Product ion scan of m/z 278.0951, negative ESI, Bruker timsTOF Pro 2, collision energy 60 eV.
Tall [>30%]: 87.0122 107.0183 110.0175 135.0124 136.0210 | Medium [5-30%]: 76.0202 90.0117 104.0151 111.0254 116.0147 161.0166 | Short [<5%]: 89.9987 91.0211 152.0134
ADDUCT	[M-H]-
CANDIDATE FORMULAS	C13H14FN3O3 (+1.6 ppm), C10H19Cl2N5 (+2.2 ppm), C9H13N9S (+3.3 ppm), C11H11F2N7 (-7.2 ppm), C11H14ClN7 (+8.8 ppm); 25 CHNOPSFCl formulas within 10 ppm
FORMULA	C13H14FN3O3
GROUPS	amide; phenol; benzene ring; aryl fluoride
NAME	N-{2-[5-(2-fluoro-4-hydroxyphenyl)-1,2,4-oxadiazol-3-yl]propan-2-yl}acetamide
SMILES	CC(=O)NC(C)(C)c1noc(-c2ccc(O)cc2F)n1
